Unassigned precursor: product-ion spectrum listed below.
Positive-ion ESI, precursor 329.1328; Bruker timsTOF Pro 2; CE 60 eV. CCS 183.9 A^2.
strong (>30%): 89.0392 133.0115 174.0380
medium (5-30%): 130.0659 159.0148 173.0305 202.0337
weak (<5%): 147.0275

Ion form [M+H]+; neutral M computed as 329.1328 - 1.0073 = 328.1255.
Taking C18H20N2O2S from the 59 candidates at 10 ppm (+3.0 ppm error, RDBE 10).
Top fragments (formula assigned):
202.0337 C11H8NOS+, loss of C7H13NO
174.0380 C10H8NS+, loss of C8H13NO2
173.0305 C10H7NS+, loss of C8H14NO2
159.0148 C9H5NS+, loss of C9H16NO2
130.0659 C9H8N+, loss of C9H13NO2S
89.0392 C7H5+, loss of C11H16N2O2S
Taken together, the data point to Cc1nc(-c2ccc(C(=O)NC3CC3C3CCCO3)cc2)cs1 (C18H20N2O2S).
